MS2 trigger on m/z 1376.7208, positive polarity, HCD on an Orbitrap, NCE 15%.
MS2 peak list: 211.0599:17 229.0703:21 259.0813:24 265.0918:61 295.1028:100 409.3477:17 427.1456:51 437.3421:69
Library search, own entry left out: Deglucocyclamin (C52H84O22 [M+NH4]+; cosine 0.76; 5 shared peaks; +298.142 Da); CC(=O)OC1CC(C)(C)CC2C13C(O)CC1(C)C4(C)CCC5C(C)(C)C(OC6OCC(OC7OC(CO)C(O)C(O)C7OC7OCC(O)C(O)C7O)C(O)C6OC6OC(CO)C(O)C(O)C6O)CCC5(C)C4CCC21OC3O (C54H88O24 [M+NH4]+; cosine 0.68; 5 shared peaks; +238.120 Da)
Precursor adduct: [M+NH4]+
Computed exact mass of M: 1358.6871
Chemical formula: C67H106O28
Looking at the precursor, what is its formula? C67H110NO28+
Note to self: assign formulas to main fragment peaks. 295.1028 C11H19O9+; 265.0918 C10H17O8+; 259.0813 C11H15O7+; 229.0703 C10H13O6+
Superclass/class: Lipids and lipid-like molecules > Prenol lipids > Terpene glycosides
Which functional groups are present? carboxylic acid, ester, alcohol, glycoside
SMILES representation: C=CC(C)(O)CCC=C(C)C(=O)OC1CC2(C(=O)O)CCC3(C)C(=CCC4C5(C)CCC(OC6OC(COC7OCC(O)C(O)C7O)C(O)C(OC7OCC(O)C(O)C7O)C6OC6OC(CO)C(O)C(O)C6OC6OCC(O)C(O)C6O)C(C)(C)C5CCC43C)C2CC1(C)C
